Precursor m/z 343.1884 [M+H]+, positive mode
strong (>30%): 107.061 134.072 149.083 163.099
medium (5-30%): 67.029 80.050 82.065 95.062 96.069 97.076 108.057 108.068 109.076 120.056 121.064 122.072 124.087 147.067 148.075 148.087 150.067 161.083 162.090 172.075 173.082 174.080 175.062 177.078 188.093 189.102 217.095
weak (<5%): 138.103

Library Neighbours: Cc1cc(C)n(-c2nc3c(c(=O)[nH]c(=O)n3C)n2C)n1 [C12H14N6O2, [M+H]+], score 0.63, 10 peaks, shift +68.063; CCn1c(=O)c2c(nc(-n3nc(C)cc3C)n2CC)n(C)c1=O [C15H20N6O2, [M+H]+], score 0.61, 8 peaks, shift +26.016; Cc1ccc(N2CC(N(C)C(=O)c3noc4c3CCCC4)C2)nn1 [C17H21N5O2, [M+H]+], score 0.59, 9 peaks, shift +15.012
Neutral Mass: 342.1804
Candidate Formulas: C9H24ClFN10O (+1.2 ppm), C14H23FN6O3 (-1.3 ppm), C19H25F3O2 (+1.3 ppm), C17H22N6O2 (+2.0 ppm), C13H30N2O6S (-3.9 ppm); 47 CHNOPSFCl formulas within 10 ppm
Formula: C17H22N6O2
Fragments: 163.099 C8H11N4+, 97.076 C5H9N2+, 96.069 C5H8N2+
Smiles: C=CCn1c(=O)c2c(nc(-n3nc(C)cc3C)n2C(C)C)n(C)c1=O
Instrument: Bruker timsTOF Pro 2
Collision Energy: 60 eV
Ccs: 185.9
